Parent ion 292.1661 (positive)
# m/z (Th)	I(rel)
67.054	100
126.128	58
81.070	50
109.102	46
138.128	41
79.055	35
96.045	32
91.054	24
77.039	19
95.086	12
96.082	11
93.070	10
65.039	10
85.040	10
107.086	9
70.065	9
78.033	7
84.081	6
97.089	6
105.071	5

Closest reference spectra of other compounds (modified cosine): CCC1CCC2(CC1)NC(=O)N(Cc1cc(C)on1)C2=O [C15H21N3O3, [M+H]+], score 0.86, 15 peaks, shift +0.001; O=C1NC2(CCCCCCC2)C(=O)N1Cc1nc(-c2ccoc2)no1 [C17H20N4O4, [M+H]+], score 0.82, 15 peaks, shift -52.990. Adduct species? [M+H]+. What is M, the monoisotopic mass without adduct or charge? 291.1583. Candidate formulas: C15H21N3O3 (+1.8 ppm), C13H18FN7 (-6.7 ppm), C8H18FN9O2 (+7.1 ppm); 14 CHNOPSFCl formulas within 10 ppm. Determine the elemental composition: C15H21N3O3. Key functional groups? imide; urea; long alkyl chain. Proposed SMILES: n1oc(C)cc1CN1C(=O)NC2(CCCCCCC2)C1=O. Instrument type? Bruker timsTOF Pro 2. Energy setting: 60 eV. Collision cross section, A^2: 169.4.
